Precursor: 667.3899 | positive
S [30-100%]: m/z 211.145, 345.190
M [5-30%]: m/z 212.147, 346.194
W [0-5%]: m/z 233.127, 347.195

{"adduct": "[2M+Na]+", "formula": "C16H26N4O3", "fragments": "345.190 C16H26N4NaO3+", "smiles": "CC(C)c1nc(C2CCCN2CC(=O)NCC2CCOC2)no1", "instrument": "Bruker timsTOF Pro 2", "collision_energy": "40 eV", "ccs": "259.4"}
